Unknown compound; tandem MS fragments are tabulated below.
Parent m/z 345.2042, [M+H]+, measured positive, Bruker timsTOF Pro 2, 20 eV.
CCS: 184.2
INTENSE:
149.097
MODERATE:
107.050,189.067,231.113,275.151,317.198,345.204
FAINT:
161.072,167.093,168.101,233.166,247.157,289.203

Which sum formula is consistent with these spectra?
C17H24N6O2
Title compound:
1-(4-{[3-(propan-2-yloxy)phenyl]methyl}piperazin-1-yl)-2-(1H-1,2,3,4-tetrazol-1-yl)ethan-1-one
2D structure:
CC(C)Oc1cccc(CN2CCN(C(=O)Cn3cnnn3)CC2)c1
